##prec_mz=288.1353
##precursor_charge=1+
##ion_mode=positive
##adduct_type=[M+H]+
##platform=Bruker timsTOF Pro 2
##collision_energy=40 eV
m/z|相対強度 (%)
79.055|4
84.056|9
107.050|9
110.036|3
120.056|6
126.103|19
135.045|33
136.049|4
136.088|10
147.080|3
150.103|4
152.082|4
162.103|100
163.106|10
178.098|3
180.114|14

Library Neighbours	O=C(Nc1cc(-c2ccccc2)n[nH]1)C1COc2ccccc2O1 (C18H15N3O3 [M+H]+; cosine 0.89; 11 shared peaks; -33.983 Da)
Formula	C15H17N3O3
Fragments	180.114 C9H14N3O+, 162.103 C9H12N3+, 136.088 C7H10N3+, 135.045 C8H7O2+, 126.103 C6H12N3+
Rdbe	9
Smiles	CC(C)c1cc(NC(=O)C2COc3ccccc3O2)[nH]n1
